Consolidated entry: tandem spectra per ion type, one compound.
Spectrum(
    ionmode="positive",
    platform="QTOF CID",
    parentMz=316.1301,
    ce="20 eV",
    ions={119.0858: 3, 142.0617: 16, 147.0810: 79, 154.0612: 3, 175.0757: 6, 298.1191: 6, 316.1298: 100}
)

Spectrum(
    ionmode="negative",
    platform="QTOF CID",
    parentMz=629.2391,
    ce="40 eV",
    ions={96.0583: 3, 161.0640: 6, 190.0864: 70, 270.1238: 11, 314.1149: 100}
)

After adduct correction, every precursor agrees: 315.1228 from 316.1301 as [M+H]+, 315.1232 from 629.2391 as [2M-H]-.
1. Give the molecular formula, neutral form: C16H17N3O4
2. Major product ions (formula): from the [2M-H]- precursor, 314.1149 C16H16N3O4-, 270.1238 C15H16N3O2-, 190.0864 C11H12NO2-, 96.0583 C4H6N3-
3. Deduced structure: Cc1cc2c(cc1C)C(C(=O)Nc1ccn(CC(=O)O)n1)CO2
